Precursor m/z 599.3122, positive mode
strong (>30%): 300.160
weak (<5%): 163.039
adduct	[2M+H]+
formula	C18H21NO3
smiles	Cc1ccc(C(=O)N2C3CC4CC(C3)CC2C4)cc1C(=O)O
instrument	Bruker timsTOF Pro 2
collision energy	stepped 20/40/60 eV
ccs	242.4
